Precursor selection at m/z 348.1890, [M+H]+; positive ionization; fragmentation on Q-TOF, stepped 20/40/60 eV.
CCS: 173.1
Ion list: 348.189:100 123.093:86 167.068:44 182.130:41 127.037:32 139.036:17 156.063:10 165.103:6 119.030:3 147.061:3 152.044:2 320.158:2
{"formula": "C19H23F2N3O", "name": "N-[1-(2,4-difluorophenyl)cyclobutyl]-3-(1,3,5-trimethyl-1H-pyrazol-4-yl)propanamide", "smiles": "Cc1nn(C)c(C)c1CCC(=O)NC1(c2ccc(F)cc2F)CCC1"}
